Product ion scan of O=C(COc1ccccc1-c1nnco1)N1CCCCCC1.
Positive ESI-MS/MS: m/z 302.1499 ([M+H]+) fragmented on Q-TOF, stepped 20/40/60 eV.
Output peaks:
'84.0811': 8
'91.0547': 2
'93.0338': 7
'98.0968': 18
'100.1123': 2
'112.1124': 3
'121.0288': 64
'126.0918': 6
'140.1074': 2
'175.0508': 100
'203.0458': 63
'302.1506': 62
